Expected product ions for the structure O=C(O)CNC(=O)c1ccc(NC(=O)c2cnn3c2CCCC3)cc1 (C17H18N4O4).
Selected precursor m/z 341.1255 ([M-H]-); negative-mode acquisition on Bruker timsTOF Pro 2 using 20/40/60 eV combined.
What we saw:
#mz	norm. int. (%)
92.051	6
119.061	3
121.077	16
147.056	2
149.072	11
175.051	4
240.114	27
270.123	2
295.119	2
297.135	71
341.125	100
